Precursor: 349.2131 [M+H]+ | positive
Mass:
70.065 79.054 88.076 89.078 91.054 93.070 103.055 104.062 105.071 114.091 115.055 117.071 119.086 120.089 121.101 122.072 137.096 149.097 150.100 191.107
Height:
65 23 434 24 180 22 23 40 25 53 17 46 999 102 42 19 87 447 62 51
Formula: C19H28N2O4
Fragments: 149.097 C10H13O+; 137.096 C9H13O+; 119.086 C9H11+; 91.054 C7H7+; 88.076 C4H10NO+
Rdbe: 7
Smiles: Cc1cc(C)c(C)c(OCCC(=O)NC(C)C(=O)N2CCOCC2)c1
Instrument: Bruker timsTOF Pro 2
Collision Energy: 60 eV
Ccs: 189.8
